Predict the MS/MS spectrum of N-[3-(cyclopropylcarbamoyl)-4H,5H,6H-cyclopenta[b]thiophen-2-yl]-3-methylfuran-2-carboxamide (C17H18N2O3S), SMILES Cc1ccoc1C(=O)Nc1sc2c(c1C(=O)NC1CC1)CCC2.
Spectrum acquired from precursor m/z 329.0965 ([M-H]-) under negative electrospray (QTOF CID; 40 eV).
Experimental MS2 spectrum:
Mz: [137.0308, 164.0174, 136.0228, 164.0717, 81.0341, 162.0265, 139.0213, 246.0578, 329.0964, 247.0524, 271.0546, 191.0289, 125.0240, 203.0652, 212.0716]
h: [100, 57, 49, 37, 35, 30, 16, 15, 10, 8, 6, 5, 5, 4, 3]
assignment: ["C7H7NS-", "C8H6NOS-", "C7H6NS-", null, "C5H5O-", "C8H6N2S-", null, "C13H12NO2S-", "C17H17N2O3S-", null, "C14H11N2O2S-", "C9H7N2OS-", null, "C11H11N2S-", null]
CCS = 180.1
